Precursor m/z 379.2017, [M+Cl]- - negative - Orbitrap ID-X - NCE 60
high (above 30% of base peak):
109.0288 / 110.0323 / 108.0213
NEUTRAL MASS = 344.2325
CANDIDATE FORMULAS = C18H28N6O (-0.5 ppm), C23H30F2 (+2.2 ppm), C15H29FN6O2 (-3.8 ppm); 9 CHNOPSFCl formulas within 5 ppm
FORMULA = C18H28N6O
GROUPS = urea; piperidine; pyrazole
SMILES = Cc1c(NC(=O)N2CCC(c3ccnn3C)CC2)cnn1CC(C)C
